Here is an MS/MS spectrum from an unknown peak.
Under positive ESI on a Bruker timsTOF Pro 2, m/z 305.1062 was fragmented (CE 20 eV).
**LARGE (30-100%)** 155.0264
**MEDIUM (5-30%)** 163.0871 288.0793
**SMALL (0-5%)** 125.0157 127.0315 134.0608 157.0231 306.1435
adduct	[M+H]+
formula	C16H17ClN2O2
name	3-{[(5-chloro-2-methoxyphenyl)methyl]amino}-5-methylbenzamide
smiles	NC(=O)c1cc(C)cc(NCc2cc(Cl)ccc2OC)c1
